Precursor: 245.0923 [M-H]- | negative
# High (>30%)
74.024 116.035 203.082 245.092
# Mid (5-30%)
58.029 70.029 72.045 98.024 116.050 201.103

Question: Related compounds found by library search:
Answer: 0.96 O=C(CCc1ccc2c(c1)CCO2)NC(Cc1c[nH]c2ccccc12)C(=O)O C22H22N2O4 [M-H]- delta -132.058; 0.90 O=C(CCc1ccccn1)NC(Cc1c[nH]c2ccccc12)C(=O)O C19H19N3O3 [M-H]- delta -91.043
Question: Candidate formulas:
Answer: C8H15ClN6O (0.0 ppm), C10H18ClF3O (-1.0 ppm), C11H16F2N2S (-2.6 ppm), C13H14N2O3 (-3.5 ppm), C5H16ClFN6O2 (-4.7 ppm); 9 CHNOPSFCl formulas within 5 ppm
Question: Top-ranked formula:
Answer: C13H14N2O3
Question: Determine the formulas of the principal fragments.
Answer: 203.082 C11H11N2O2-, 116.035 C4H6NO3-, 74.024 C2H4NO2-
Question: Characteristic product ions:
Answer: 74.024 = glycinate
Question: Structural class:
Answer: Amino acids, peptides, and analogues
Question: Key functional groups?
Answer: carboxylic acid, amide, benzene ring, indole
Question: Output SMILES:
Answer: c1ccc2[nH]cc(CC(NC(C)=O)C(=O)O)c2c1
Question: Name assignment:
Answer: N-Acetyl-L-tryptophan
Question: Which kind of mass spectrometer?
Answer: Orbitrap ID-X
Question: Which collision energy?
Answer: NCE 20
